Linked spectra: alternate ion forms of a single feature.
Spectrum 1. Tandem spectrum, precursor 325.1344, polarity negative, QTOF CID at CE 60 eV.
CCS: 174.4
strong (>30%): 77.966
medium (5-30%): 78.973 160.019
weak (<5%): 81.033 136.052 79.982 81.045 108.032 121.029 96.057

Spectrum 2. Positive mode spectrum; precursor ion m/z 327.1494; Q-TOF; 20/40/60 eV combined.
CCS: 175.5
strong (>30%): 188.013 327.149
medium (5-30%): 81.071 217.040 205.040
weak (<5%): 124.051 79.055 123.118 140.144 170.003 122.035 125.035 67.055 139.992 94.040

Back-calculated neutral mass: 326.1417 from 325.1344 as [M-H]-, 326.1421 from 327.1494 as [M+H]+.
formula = C14H22N4O3S
fragments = from the [M+H]+ precursor, 140.144 C9H18N+, 124.051 C5H6N3O+, 123.118 C9H15+, 81.071 C6H9+, 79.055 C6H7+
smiles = Cn1ncc(C(=O)NCCC2=CCCCCC2)c1S(N)(=O)=O
name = N-[2-(cyclohept-1-en-1-yl)ethyl]-1-methyl-5-sulfamoyl-1H-pyrazole-4-carboxamide
